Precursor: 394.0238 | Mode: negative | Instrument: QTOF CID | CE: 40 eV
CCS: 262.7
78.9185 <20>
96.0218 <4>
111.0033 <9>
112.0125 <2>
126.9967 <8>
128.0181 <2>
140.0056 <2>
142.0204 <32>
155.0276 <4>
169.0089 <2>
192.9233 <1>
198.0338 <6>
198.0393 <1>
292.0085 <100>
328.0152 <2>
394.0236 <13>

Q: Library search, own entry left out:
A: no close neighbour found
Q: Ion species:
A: [M-H]-
Q: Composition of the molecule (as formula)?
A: C16H18BrN3O2S
Q: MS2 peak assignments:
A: 198.0338 C7H8N3O2S-; 142.0204 C5H6N2OS-; 126.9967 C4H3N2OS-; 111.0033 C4H3N2S-; 78.9185 Br-
Q: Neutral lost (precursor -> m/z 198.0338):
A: C9H9Br
Q: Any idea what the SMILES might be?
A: Brc1ccccc1CC1CN(C(=O)Nc2nc(COC)cs2)C1
